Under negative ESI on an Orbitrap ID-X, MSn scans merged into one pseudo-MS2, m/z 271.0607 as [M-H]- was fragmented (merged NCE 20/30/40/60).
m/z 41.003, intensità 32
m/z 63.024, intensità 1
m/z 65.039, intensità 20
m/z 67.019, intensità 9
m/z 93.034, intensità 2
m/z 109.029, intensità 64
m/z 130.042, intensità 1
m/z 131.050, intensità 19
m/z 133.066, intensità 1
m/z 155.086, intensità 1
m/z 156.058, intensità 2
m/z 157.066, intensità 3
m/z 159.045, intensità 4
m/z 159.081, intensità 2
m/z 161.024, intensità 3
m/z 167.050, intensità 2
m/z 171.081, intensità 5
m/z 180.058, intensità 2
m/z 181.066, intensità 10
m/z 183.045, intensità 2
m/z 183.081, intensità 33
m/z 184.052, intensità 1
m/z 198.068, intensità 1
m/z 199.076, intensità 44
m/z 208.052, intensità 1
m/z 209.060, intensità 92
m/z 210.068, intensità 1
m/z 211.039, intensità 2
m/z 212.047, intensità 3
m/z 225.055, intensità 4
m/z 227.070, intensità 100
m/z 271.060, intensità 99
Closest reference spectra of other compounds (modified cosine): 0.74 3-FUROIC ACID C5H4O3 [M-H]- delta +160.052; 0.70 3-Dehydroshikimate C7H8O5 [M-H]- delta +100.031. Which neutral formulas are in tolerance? C15H12O5 (-1.8 ppm), C8H15ClF2N4S (+2.1 ppm), C6H14F2N6S2 (-3.6 ppm), C8H9FN6O4 (+3.8 ppm); 18 CHNOPSFCl formulas within 5 ppm. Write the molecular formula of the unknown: C15H12O5. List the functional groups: lactone; phenol; benzene ring. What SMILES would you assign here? Cc1cc(O)c2c(c1)C(=O)OC2c1c(O)cccc1O.
